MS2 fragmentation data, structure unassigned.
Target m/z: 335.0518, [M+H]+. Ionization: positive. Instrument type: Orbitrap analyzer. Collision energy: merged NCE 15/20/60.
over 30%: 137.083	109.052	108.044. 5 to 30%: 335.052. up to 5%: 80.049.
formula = C15H14N2O3S2
smiles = CCOc1ccc(NS(=O)(=O)c2ccc3ncsc3c2)cc1
name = N-(4-ethoxyphenyl)-1,3-benzothiazole-6-sulfonamide
